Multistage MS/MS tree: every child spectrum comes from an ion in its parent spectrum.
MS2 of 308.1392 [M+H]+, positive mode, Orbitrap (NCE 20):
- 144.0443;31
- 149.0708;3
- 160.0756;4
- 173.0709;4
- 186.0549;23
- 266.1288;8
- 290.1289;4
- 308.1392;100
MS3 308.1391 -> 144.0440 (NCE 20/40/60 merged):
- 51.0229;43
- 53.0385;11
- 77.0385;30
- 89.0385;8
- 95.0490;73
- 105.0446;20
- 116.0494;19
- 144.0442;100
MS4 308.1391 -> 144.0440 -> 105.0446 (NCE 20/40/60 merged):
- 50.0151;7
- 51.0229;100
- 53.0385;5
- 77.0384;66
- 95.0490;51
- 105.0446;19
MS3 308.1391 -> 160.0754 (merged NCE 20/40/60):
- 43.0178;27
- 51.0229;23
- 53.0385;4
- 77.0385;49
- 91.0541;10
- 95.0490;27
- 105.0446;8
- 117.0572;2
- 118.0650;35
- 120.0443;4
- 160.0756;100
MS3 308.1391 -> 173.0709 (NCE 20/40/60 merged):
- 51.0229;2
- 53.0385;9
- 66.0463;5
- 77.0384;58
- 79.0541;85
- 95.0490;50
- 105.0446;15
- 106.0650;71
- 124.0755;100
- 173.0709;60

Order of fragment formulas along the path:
C18H18N3O2+ -(C9H12N2O)-> C9H6NO+
C18H18N3O2+ -(C8H8N2O)-> C10H10NO+
C18H18N3O2+ -(C8H9NO)-> C10H9N2O+
FORMULA: C18H17N3O2
SMILES: Cc1cc(C)nc(NC(=O)c2c(-c3ccccc3)noc2C)c1
